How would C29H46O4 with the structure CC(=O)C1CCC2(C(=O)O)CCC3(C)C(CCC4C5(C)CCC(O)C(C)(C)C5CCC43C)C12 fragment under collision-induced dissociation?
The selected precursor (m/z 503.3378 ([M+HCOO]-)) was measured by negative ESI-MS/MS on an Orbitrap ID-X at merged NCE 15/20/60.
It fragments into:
57.0341 7
69.0340 4
413.3399 6
457.3303 100
